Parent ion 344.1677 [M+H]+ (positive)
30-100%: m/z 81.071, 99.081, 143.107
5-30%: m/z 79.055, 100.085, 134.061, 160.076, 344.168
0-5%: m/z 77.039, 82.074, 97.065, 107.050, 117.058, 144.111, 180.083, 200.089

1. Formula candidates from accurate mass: C11H27FN5O2PS (-0.8 ppm), C17H23F2NO4 (+2.6 ppm), C14H30ClNO4S (+5.9 ppm), C20H22FNO3 (+6.0 ppm), C10H20F3N7O3 (+7.1 ppm); 47 CHNOPSFCl formulas within 10 ppm
2. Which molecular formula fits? C17H23F2NO4
3. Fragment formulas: 143.107 C8H15O2+; 99.081 C6H11O+; 81.071 C6H9+
4. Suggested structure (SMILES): Cc1cccc(OC(F)F)c1NC(=O)C(C)OCC1CCCCO1
5. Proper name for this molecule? N-[2-(difluoromethoxy)-6-methylphenyl]-2-[(oxan-2-yl)methoxy]propanamide
6. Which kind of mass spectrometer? Bruker timsTOF Pro 2
7. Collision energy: 20/40/60 eV combined
8. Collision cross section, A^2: 174.8
